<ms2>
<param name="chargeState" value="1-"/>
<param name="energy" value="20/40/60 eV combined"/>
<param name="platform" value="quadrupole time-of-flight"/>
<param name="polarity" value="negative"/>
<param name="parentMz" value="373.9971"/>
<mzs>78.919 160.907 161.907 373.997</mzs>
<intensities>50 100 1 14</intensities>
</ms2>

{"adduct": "[M-H]-", "formula": "C16H14BrN3OS", "smiles": "Cc1ccc(-n2nc(C)cc2NC(=O)c2sccc2Br)cc1"}
